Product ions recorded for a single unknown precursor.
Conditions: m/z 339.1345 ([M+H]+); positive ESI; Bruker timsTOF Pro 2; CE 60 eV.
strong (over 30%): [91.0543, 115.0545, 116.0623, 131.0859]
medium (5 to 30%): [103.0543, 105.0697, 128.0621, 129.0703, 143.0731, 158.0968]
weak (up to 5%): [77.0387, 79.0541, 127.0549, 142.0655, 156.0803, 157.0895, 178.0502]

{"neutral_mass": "338.1267", "precursor_ion": "C19H19N2O4+", "fragments": "158.0968 C11H12N+, 143.0731 C10H9N+, 91.0543 C7H7+", "formula": "C19H18N2O4", "rdbe": "12", "groups": "ester, methoxy, benzene ring, pyridine", "smiles": "n1c(Cn2cc(C(=O)OC)ccc2=O)coc1-c1ccc(C)cc1C", "name": "methyl 1-{[2-(2,4-dimethylphenyl)-1,3-oxazol-4-yl]methyl}-6-oxo-1,6-dihydropyridine-3-carboxylate"}
